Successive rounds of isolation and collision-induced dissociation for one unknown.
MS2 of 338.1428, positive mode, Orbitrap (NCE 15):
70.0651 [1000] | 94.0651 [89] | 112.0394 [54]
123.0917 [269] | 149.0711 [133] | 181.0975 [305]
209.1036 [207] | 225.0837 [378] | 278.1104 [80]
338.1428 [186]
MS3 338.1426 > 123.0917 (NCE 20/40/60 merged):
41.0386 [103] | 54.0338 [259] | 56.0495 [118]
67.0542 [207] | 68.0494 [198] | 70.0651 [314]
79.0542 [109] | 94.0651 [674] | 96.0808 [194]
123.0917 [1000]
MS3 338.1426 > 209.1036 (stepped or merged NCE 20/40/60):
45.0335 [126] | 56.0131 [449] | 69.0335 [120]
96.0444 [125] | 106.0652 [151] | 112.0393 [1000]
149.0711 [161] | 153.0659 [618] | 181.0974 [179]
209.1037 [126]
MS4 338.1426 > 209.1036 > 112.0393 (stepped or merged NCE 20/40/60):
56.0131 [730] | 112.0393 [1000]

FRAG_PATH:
C15H18F2N5O2+ -(C6H5F2N)-> C9H13N4O2+
- Ion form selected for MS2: [M+H]+
- Best-fit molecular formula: C15H17F2N5O2
- Candidate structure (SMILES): COCc1cn(C2CCN(C(=O)Nc3c(F)cccc3F)C2)nn1
